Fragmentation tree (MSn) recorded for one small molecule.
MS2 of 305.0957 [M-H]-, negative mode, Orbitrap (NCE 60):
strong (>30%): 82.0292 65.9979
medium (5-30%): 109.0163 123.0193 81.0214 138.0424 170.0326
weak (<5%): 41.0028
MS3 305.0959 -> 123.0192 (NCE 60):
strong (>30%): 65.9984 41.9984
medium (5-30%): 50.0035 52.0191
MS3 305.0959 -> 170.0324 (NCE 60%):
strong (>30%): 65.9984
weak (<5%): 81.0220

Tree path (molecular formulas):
C15H17N2O3S- -(C10H14OS)-> C5H3N2O2-
What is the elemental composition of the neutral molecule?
C15H18N2O3S
Annotation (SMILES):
Cc1oncc1C(=O)NCC1(c2cccs2)CCOCC1
